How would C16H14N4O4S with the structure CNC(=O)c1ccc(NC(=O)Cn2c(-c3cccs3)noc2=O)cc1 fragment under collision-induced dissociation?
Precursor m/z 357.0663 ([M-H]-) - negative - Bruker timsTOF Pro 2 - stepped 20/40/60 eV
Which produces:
(92.0506,174) [C6H6N-]
(107.9911,306)
(118.0297,54) [C7H4NO-]
(121.9937,30)
(149.0722,331) [C8H9N2O-]
(162.9960,30) [C7H3N2OS-]
(166.9921,999) [C6H3N2O2S-]
(175.0502,63)
(181.0078,250) [C7H5N2O2S-]
(204.0783,243) [C10H10N3O2-]
(232.0731,388)
(357.0671,551) [C16H13N4O4S-]
